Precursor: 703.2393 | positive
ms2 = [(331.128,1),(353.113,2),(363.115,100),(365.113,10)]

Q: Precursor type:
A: [2M+Na]+
Q: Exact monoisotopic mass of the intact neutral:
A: 340.1245
Q: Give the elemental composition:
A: C19H20N2O2S
Q: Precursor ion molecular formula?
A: C38H40N4NaO4S2+
Q: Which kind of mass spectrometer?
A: Bruker timsTOF Pro 2
Q: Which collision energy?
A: stepped 20/40/60 eV
Q: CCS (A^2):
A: 254.1
